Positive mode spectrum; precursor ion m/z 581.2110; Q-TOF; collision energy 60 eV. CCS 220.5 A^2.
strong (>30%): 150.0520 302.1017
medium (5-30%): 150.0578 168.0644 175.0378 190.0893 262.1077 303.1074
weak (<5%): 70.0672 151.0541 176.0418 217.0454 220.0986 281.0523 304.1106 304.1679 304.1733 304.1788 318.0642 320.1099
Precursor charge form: [2M+Na]+
Neutral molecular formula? C14H17NO5
What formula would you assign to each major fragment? 220.0986 C12H14NO3+, 190.0893 C11H12NO2+, 175.0378 C8H8NaO3+, 150.0578 C8H8NO2+
Rings/DBs: 7
Propose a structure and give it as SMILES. C(C(=O)N1CCOCC1CC(=O)O)c1ccc(O)cc1
Identify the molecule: 2-{4-[2-(4-hydroxyphenyl)acetyl]morpholin-3-yl}acetic acid
